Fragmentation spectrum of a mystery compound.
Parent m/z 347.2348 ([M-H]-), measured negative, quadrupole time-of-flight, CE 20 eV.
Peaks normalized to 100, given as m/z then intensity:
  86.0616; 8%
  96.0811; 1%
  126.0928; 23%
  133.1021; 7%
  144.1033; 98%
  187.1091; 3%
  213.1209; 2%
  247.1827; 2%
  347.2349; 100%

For [M-H]- the neutral molecule weighs 347.2348 + 1.0073 = 348.2421.
17 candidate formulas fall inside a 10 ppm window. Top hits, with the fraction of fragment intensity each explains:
C17H33FN2O4 -1.0 ppm, 91%
C20H32N2O3 +2.3 ppm, 98%
C14H33N6O2P +5.2 ppm, 96%
C13H29FN8O2 +6.7 ppm, 96%
C17H36N2O3S -7.4 ppm, 91%
Rather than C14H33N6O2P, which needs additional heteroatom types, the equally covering C20H32N2O3 is selected (+2.3 ppm, RDBE 6).
The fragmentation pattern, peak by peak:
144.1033 C7H14NO2-, loss of C13H17NO
133.1021 C10H13-, loss of C10H18N2O3
126.0928 C7H12NO-, loss of C13H19NO2
86.0616 C4H8NO-, loss of C16H23NO2
Spectrum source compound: CC(Cc1ccc(C(C)C)cc1)NC(=O)N(C)CC1(O)CCOCC1, C20H32N2O3.
